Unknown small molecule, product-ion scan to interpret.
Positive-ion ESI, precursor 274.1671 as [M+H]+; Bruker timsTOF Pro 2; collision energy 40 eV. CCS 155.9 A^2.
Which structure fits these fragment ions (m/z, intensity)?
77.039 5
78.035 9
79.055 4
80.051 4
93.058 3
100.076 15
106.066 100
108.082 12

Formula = C14H19N5O
Smiles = CC(c1cccnc1)N1CCOC(Cn2ccnn2)C1
Name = 4-[1-(pyridin-3-yl)ethyl]-2-[(1H-1,2,3-triazol-1-yl)methyl]morpholine
